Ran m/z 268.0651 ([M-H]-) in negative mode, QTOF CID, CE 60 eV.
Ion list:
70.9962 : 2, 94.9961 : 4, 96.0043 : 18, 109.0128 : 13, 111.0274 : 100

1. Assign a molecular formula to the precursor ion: C12H14NO4S-
2. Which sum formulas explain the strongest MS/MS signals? 111.0274 C6H7S-; 109.0128 C6H5S-; 96.0043 C5H4S-; 94.9961 C5H3S-
3. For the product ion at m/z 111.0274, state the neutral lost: C6H7NO4
4. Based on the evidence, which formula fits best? C12H15NO4S
5. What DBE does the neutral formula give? 6
6. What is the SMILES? Cc1cc(C(=O)N2CCOCC2C(=O)O)c(C)s1
7. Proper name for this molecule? 4-(2,5-dimethylthiophene-3-carbonyl)morpholine-3-carboxylic acid
